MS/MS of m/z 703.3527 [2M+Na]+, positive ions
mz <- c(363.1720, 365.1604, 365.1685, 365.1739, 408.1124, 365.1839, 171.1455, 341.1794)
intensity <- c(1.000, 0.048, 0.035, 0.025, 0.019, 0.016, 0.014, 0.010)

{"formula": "C17H28N2O3S", "precursor_ion": "C34H56N4NaO6S2+", "instrument": "Bruker timsTOF Pro 2", "collision_energy": "20/40/60 eV combined", "ccs": "265.0"}
